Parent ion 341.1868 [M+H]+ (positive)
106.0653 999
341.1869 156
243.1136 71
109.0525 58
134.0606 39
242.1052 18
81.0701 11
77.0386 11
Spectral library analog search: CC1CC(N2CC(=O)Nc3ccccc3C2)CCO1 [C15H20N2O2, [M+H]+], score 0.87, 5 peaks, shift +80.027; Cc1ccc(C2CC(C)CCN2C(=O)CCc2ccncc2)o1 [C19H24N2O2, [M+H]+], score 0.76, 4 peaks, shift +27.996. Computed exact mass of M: 340.1787. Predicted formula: C20H24N2O3. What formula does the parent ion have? C20H25N2O3+. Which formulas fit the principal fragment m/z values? 243.1136 C14H15N2O2+; 134.0606 C8H8NO+; 109.0525 C6H7NO+; 106.0653 C7H8N+. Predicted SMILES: O=C(CCc1ccncc1)Nc1ccc(OCC2CCOCC2)cc1. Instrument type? Bruker timsTOF Pro 2. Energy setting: 40 eV. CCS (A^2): 187.4.
